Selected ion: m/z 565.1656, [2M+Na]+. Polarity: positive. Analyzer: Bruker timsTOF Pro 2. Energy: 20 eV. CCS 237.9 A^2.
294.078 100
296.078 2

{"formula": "C12H17NO4S"}
